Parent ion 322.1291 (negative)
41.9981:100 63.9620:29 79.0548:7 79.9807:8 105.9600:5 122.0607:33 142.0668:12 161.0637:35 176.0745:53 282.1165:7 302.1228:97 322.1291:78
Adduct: [M-H]-
Candidate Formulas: C14H23F2NO3S (-0.9 ppm), C10H22N5O5P (+1.6 ppm), C12H17F4N5O (-1.7 ppm), C15H16F3N5 (+1.8 ppm), C12H18ClN9 (-3.1 ppm); 15 CHNOPSFCl formulas within 5 ppm
Formula: C14H23F2NO3S
Fragments: 302.1228 C14H21FNO3S-, 176.0745 C7H14NO2S-, 161.0637 C7H13O2S-, 142.0668 C7H9FNO-, 122.0607 C7H8NO-, 79.9807 H2NO2S-, 63.9620 O2S-, 41.9981 CNO-
Diagnostic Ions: 41.9981 = cyanate
Groups: amide; sulfonamide
Smiles: O=C(NS(=O)(=O)CC1CCCCC1)C1CCCC1C(F)F
Instrument: Orbitrap ID-X
Collision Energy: NCE 45%
